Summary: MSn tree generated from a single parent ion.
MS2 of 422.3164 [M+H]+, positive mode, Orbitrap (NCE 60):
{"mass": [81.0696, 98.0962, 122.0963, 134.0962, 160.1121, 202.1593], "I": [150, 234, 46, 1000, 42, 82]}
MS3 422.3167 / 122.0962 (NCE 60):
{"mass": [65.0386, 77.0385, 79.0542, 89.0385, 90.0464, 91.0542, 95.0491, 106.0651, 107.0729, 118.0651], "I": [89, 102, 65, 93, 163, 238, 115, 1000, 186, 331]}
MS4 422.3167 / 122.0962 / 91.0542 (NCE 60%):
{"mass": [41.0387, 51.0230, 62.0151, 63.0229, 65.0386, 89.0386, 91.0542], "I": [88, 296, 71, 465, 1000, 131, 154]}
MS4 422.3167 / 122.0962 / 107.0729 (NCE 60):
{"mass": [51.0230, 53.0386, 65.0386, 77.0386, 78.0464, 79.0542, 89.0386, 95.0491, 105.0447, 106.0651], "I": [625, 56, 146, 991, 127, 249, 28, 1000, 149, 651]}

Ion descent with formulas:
C27H40N3O+, minus C19H28N2O gives C8H12N+, minus CH5N gives C7H7+
C27H40N3O+, minus C19H28N2O gives C8H12N+, minus CH3 gives C7H9N+
Q: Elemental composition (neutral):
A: C27H39N3O
Q: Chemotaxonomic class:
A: Benzene and substituted derivatives / N-phenylureas
Q: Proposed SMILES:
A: CC(C)c1cccc(C(C)C)c1NC(=O)NCC1(c2ccc(N(C)C)cc2)CCCC1
Q: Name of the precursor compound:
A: Nevanimibe
